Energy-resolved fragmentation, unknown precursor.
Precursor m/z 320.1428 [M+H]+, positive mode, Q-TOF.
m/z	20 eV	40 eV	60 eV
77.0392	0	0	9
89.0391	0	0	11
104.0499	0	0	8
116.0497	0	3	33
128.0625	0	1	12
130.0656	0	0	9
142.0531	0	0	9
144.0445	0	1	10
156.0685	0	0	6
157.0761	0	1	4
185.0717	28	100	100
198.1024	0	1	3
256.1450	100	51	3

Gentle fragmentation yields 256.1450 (C15H18N3O+) as the main ion, while stronger fragmentation makes 185.0717 (C11H9N2O+) the main ion.
Fragments	256.1450 C15H18N3O+, 185.0717 C11H9N2O+
Formula	C16H21N3O2S
Smiles	Cc1nn(-c2ccccc2)cc1C(=O)N(C)C(C)CS(C)=O
